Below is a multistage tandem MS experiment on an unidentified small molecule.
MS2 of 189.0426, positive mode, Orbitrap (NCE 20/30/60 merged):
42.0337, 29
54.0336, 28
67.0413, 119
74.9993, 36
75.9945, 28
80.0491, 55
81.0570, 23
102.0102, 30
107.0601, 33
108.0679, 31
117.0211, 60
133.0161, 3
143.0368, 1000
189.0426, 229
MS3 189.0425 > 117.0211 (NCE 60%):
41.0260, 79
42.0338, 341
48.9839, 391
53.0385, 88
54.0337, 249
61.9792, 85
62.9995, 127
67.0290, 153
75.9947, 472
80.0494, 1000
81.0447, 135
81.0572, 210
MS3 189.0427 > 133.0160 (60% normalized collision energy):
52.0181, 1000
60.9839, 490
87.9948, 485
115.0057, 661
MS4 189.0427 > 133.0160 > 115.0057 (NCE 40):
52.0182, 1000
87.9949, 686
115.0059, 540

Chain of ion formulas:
C7H10ClN2O2+ -(C3H4O2)-> C4H6ClN2+
C7H10ClN2O2+ -(C3H4O)-> C4H6ClN2O+ -(H2O)-> C4H4ClN2+
Adduct: [M+H]+
Formula: C7H9ClN2O2
Smiles: Cc1c(Cl)cnn1C(C)C(=O)O
